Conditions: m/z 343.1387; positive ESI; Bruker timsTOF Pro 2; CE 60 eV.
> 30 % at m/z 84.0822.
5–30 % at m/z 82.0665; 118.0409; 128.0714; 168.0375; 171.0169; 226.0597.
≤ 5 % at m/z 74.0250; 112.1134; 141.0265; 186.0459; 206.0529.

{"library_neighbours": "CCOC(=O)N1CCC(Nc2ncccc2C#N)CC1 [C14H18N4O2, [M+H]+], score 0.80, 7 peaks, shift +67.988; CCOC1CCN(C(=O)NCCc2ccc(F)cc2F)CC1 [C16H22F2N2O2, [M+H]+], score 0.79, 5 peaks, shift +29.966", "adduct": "[M+H]+", "neutral_mass": "342.1304", "candidate_formulas": "C10H20F6N4S (+0.4 ppm), C13H22F3N2O3P (-1.7 ppm), C15H17F3N4O2 (+3.1 ppm), C12H21F3N4O2S (-6.7 ppm), C20H22O3S (+7.2 ppm); 67 CHNOPSFCl formulas within 10 ppm", "formula": "C15H17F3N4O2", "precursor_ion": "C15H18F3N4O2+", "diagnostic_ions": "84.0822 = tetrahydropyridinium (piperidine type)", "smiles": "CCOC(=O)N1CCC(Nc2nc(C(F)(F)F)ccc2C#N)CC1", "name": "ethyl 4-{[3-cyano-6-(trifluoromethyl)pyridin-2-yl]amino}piperidine-1-carboxylate"}
